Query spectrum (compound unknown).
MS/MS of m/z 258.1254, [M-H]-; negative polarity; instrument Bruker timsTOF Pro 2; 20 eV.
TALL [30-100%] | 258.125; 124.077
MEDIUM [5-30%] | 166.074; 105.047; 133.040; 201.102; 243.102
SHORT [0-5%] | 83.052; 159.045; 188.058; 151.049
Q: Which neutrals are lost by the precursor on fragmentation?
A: CH3 (a methyl radical) to 243.102
Q: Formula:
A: C14H17N3O2
Q: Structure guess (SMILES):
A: C(C)(C)c1onc(C)c1C(=O)NCc1cccnc1
